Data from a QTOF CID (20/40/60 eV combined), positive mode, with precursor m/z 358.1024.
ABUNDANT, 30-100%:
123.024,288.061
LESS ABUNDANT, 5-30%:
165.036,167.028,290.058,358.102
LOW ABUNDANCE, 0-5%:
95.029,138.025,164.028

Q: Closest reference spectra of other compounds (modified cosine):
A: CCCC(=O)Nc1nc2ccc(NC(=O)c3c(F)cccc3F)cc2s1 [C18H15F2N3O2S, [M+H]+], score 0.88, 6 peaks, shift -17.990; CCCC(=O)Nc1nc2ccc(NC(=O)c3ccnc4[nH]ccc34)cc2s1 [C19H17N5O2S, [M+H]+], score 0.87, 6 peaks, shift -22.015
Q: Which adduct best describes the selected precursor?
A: [M+H]+
Q: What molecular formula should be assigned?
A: C18H16FN3O2S
Q: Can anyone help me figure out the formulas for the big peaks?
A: 288.061 C14H11FN3OS+, 123.024 C7H4FO+, 95.029 C6H4F+
Q: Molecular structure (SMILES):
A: CCCC(=O)Nc1nc2ccc(NC(=O)c3ccccc3F)cc2s1
